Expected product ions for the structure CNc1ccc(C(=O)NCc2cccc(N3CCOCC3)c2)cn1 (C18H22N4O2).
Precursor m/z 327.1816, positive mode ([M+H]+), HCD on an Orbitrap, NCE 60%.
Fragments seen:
135.055|100 105.070|66 91.054|45 176.107|35 80.049|34 132.081|31 117.057|23 147.104|22 79.054|22 130.065|20 133.088|18 118.065|18 72.044|15 145.088|14 131.073|13 143.073|13 119.085|13 103.054|12 146.096|11 119.073|10
